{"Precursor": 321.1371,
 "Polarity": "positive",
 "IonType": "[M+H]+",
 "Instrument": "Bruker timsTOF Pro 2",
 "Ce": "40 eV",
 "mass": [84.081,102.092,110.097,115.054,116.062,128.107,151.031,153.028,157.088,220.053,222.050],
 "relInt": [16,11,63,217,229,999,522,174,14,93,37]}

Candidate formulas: C12H18F2N4O4 (+0.7 ppm), C17H21ClN2O2 (+2.1 ppm), C15H17F5N2 (-4.3 ppm), C13H25N2O3PS (-7.9 ppm), C12H19ClF2N6 (-9.2 ppm); 50 CHNOPSFCl formulas within 10 ppm. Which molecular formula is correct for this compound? C17H21ClN2O2. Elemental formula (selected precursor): C17H22ClN2O2+. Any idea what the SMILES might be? Cc1nc(C(C)N2CC(C)C(O)C2)oc1-c1ccc(Cl)cc1.
